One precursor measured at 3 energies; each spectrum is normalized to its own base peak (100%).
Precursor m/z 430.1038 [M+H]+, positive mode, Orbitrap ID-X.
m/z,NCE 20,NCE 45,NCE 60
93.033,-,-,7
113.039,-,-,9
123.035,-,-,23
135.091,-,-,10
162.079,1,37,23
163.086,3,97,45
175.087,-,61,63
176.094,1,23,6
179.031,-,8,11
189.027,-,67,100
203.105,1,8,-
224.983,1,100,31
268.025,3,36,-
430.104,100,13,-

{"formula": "C18H18F3N3O4S", "smiles": "Cc1nn(CCNS(=O)(=O)c2ccc(OC(F)(F)F)cc2)c(C)c1-c1ccco1"}
